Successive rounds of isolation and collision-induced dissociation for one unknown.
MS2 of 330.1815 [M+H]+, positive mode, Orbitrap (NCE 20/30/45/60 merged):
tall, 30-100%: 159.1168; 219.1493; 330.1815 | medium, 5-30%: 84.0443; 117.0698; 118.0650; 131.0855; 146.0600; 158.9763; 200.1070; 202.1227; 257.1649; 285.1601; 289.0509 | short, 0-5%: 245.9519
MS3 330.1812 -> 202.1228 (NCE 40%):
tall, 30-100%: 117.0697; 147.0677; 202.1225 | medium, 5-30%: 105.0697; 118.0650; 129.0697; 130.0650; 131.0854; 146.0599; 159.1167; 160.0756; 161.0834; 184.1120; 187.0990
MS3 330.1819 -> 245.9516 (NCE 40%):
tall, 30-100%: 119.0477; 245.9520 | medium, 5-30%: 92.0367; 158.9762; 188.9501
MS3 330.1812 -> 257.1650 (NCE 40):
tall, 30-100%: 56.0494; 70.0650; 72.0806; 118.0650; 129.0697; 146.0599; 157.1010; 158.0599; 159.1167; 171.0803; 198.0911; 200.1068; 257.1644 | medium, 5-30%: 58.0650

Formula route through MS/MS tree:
C18H24N3O3+ -(C5H8N2O2)-> C13H16NO+
C18H24N3O3+ -(C2H3NO2)-> C16H21N2O+
Formula	C18H23N3O3
Smiles	NCCCCCc1cccc2c1CN(C1CCC(=O)NC1=O)C2=O
Name	Lenalidomide-C5-NH2
